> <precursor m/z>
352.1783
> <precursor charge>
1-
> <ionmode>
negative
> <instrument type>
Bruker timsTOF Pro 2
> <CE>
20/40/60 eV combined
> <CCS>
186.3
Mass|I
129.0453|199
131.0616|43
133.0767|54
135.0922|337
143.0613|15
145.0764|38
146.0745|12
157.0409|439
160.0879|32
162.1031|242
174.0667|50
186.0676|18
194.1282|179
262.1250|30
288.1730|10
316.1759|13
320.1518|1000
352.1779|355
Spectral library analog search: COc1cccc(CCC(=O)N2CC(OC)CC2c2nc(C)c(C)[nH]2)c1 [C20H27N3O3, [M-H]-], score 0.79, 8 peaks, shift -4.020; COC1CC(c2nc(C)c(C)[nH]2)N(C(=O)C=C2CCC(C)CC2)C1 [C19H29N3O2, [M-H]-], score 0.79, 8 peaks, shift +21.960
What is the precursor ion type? [M-H]-
Which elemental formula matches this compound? C19H23N5O2
Identify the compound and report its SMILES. COC1CC(c2nc(C)c(C)[nH]2)N(C(=O)Cc2c[nH]c3ncccc23)C1
